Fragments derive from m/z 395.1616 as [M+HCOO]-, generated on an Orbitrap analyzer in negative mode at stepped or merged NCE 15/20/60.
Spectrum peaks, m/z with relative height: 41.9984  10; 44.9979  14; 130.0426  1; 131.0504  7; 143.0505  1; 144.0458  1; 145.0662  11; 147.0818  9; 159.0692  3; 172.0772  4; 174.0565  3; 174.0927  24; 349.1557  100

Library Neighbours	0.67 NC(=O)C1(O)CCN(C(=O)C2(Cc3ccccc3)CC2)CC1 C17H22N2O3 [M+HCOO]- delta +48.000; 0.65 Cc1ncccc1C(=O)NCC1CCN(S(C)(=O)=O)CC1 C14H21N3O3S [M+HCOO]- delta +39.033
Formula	C21H22N2O3
Fragments	349.1557 C21H21N2O3-, 174.0927 C11H12NO-, 145.0662 C10H9O-
Smiles	NC(=O)c1ccccc1CCC(=O)N1Cc2ccc(O)cc2C2(CC2)C1
